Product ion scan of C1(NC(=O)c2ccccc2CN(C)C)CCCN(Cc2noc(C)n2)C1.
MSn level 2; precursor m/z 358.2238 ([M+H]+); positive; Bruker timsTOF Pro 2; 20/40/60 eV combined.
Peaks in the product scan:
84.0803 = 2 <C5H10N+>
91.0545 = 15 <C7H7+>
96.0809 = 19 <C6H10N+>
98.0967 = 5 <C6H12N+>
119.0495 = 29 <C8H7O+>
127.1233 = 3
138.1029 = 7 <C7H12N3+>
162.0918 = 100 <C10H12NO+>
180.1136 = 13 <C9H14N3O+>
229.1338 = 3 <C14H17N2O+>
313.1658 = 3 <C17H21N4O2+>
358.2245 = 34 <C19H28N5O2+>
